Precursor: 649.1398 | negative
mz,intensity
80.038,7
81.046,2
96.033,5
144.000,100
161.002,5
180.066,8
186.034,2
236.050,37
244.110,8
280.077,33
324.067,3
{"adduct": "[2M-H]-", "neutral_mass": "325.0732", "formula": "C13H15N3O5S", "fragments": "180.066 C9H10NO3-; 80.038 C4H4N2-", "smiles": "Cc1[nH]ncc1S(=O)(=O)N(CCO)c1ccccc1C(=O)O", "instrument": "Bruker timsTOF Pro 2", "collision_energy": "60 eV", "ccs": "232.2"}
